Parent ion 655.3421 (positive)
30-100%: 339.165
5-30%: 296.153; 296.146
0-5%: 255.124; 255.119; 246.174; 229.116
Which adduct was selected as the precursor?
[2M+Na]+
Elemental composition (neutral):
C14H20N8O
Annotated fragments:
339.165 C14H20N8NaO+
Substructures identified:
pyrrolidine, pyrimidine
Enter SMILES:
Cn1nnnc1N1CCC(c2cc(O)nc(N3CCCC3)n2)C1
Which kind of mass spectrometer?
Bruker timsTOF Pro 2
Collision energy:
stepped 20/40/60 eV
